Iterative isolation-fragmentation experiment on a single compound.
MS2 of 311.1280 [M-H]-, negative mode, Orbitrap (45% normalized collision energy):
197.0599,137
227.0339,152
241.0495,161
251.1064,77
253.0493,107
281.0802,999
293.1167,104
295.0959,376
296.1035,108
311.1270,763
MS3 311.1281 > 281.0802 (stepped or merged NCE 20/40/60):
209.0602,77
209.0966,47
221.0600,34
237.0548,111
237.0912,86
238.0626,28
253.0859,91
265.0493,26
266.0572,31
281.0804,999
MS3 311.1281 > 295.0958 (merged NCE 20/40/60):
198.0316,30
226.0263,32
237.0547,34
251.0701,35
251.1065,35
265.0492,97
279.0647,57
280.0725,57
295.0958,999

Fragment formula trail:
C19H19O4- -(C2H6)-> C17H13O4-
C19H19O4- -(CH4)-> C18H15O4-
Formula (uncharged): C19H20O4
So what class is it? Pyranocoumarins
Compound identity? nor-Dentatin
Q: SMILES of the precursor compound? Oc1c2c(c(C(C)(C)C=C)c3oc(=O)ccc13)OC(C)(C)C=C2
